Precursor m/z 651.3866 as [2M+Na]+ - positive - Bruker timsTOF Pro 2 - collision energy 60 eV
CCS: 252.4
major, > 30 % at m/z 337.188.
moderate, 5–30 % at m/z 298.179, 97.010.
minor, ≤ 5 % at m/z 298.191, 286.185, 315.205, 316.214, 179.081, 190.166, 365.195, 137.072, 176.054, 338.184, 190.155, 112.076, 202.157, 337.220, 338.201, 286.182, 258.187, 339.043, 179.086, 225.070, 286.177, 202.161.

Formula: C19H26N2O2
Fragments: 337.188 C19H26N2NaO2+; 298.179 C19H24NO2+; 179.081 C9H11N2O2+
Smiles: Cc1ccc(CC2CCCN(C(=O)C3CCC(=O)NC3)C2)cc1
